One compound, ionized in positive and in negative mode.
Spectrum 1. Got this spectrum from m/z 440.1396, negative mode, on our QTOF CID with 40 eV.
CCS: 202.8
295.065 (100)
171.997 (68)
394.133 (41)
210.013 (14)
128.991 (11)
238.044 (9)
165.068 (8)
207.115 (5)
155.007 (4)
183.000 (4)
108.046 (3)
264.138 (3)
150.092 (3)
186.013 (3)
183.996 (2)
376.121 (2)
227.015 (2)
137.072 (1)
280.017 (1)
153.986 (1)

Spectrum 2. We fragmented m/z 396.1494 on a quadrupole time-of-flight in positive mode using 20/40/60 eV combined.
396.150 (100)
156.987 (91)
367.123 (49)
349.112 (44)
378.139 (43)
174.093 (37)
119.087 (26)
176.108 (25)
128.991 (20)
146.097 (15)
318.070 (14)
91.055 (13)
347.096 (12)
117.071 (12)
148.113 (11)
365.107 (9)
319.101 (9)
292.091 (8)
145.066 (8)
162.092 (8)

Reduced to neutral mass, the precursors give 395.1414 from 440.1396 as [M+HCOO]-, 395.1421 from 396.1494 as [M+H]+.
FORMULA: C19H23ClFN3O3
FRAGMENTS: from the [M+H]+ precursor, 378.139 C19H22ClFN3O2+; 367.123 C18H21ClFN2O3+; 349.112 C18H19ClFN2O2+; 156.987 C7H3ClFO+; 128.991 C6H3ClF+
SMILES: CNC(=O)C12CC(CNC(=O)c3cc(F)cc(Cl)c3)(C1)OC21CCNCC1
